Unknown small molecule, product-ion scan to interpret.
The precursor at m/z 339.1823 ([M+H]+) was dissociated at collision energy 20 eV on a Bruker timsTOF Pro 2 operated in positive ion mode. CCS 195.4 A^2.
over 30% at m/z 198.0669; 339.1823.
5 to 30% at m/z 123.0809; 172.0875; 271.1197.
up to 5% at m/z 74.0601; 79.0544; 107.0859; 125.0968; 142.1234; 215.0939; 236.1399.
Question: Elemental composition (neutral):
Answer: C19H22N4O2
Question: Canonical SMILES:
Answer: O=C(Nc1cnc(-c2ccccc2)nc1)NC1CCOC(C2CC2)C1
